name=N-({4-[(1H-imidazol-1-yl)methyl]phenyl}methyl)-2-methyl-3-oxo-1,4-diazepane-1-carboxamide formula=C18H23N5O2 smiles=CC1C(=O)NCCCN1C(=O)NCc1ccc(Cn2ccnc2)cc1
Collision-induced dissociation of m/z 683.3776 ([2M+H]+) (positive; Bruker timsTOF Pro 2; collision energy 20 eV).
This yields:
- tall, > 30 %: 342.1918
- medium, 5–30 %: 171.0923 159.0923
- short, ≤ 5 %: 184.1110
CCS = 247.5
